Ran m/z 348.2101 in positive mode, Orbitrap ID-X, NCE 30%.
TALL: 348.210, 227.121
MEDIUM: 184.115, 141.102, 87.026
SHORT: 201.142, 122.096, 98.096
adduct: [M+H]+
candidate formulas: C19H29N3OS (-0.9 ppm), C12H26FN9S (+3.5 ppm), C14H24F3N7 (-4.9 ppm); 14 CHNOPSFCl formulas within 5 ppm
formula: C19H29N3OS
precursor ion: C19H30N3OS+
smiles: Cc1ccc(NC(=O)NCC2CCN(C3CCSC3)CC2)cc1C
